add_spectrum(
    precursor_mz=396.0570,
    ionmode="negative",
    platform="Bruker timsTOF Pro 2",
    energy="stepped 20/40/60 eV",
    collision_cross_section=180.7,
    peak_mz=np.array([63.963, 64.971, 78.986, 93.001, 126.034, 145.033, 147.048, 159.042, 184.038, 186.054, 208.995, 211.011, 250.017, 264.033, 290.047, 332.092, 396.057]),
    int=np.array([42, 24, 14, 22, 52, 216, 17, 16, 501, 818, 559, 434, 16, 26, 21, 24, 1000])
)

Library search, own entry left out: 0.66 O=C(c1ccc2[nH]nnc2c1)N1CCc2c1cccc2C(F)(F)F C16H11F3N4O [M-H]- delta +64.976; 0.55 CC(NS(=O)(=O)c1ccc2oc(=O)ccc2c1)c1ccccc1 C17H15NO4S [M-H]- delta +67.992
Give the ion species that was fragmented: [M-H]-
Neutral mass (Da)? 397.0629
Which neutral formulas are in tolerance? C9H18ClF2N5O6S (+2.1 ppm), C15H18F3NO4S2 (+3.4 ppm), C26H11N3S (-7.8 ppm); 198 CHNOPSFCl formulas within 10 ppm
Neutral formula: C15H18F3NO4S2
Annotation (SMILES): O=S1(=O)CCCC(CS(=O)(=O)N2CCc3c2cccc3C(F)(F)F)C1
